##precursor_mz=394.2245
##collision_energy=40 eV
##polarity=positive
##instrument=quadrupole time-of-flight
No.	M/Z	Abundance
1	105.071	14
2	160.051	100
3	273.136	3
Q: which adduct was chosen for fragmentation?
[M+H]+
Candidate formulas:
C22H27N5O2 (+1.9 ppm), C21H31NO6 (+5.3 ppm), C15H32FN7S2 (+7.0 ppm); 45 CHNOPSFCl formulas within 10 ppm
What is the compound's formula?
C22H27N5O2
Identify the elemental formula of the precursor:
C22H28N5O2+
Key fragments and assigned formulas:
273.136 C14H17N4O2+; 160.051 C8H6N3O+; 105.071 C8H9+
Count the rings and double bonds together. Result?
12
Compound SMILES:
c1cccc(C(C)NC2(CNC(=O)c3cnn4ccc(C)nc34)CCOCC2)c1
